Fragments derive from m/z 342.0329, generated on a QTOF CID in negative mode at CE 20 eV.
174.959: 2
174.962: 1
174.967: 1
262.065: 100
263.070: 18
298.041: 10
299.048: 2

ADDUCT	[M-H]-
FORMULA	C13H14ClN3O4S
GROUPS	carboxylic acid, sulfonamide, benzene ring, pyrazole, aryl chloride
SMILES	Cc1nn(C)c(C)c1NS(=O)(=O)c1ccc(Cl)c(C(=O)O)c1
